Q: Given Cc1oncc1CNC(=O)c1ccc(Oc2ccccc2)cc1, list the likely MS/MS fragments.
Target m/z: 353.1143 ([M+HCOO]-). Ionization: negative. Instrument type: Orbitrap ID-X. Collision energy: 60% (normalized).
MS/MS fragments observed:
strong (>30%): 44.9976 82.0291
medium (5-30%): 41.9980 [CNO-]
